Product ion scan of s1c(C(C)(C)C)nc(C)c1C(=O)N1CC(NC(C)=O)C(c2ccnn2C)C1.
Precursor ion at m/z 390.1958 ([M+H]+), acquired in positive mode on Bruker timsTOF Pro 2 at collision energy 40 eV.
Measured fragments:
big peaks (>30%): 182.0640 [C9H12NOS+]
mid-size peaks (5-30%): 154.0689 [C8H12NS+] / 98.0065 [C4H4NS+]
small peaks (<5%): 167.0406
